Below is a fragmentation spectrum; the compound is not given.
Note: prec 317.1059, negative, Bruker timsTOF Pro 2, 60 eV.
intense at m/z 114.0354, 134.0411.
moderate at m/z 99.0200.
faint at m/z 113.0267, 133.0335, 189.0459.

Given [M-H]-, one obtains M = 317.1059 + 1.0073 = 318.1132 Da.
We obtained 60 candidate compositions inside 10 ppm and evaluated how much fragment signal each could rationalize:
C15H15FN4O3 +1.1 ppm, 99%
C12H16F2N4O4 -2.5 ppm, 99%
C9H16FN8O2P +4.4 ppm, 100%
C15H18N4O2S -5.9 ppm, 99%
On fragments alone C15H15FN4O3 and C9H16FN8O2P are a draw. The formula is C15H15FN4O3 (+1.1 ppm, RDBE 10).
Can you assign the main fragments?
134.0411 C8H5FN-, loss of C7H9N3O3
114.0354 C8H4N-, loss of C7H10FN3O3
99.0200 C3H3N2O2-, loss of C12H11FN2O
Which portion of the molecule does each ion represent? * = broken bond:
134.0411 *c1cc2c(F)cccc2[nH]1
114.0354 *c1cc2c(*)cccc2[nH]1
99.0200 *N1C(=O)CNC1=O
Compound: O=C(NCCCN1C(=O)CNC1=O)c1cc2c(F)cccc2[nH]1; Formula: C15H15FN4O3
